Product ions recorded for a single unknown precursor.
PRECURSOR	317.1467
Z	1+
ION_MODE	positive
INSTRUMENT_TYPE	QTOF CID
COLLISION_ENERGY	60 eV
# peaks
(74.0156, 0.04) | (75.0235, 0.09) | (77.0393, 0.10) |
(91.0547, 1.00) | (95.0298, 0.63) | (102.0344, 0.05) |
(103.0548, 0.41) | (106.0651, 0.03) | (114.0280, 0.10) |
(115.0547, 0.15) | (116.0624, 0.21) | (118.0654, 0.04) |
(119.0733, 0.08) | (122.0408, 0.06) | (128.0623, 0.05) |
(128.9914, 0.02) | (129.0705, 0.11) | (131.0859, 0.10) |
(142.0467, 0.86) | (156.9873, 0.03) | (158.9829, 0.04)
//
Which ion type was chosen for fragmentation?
[M+H]+
Best-fit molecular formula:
C18H18F2N2O
Proposed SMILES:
O=C(CNc1cc(F)ccc1F)NCC1(c2ccccc2)CC1
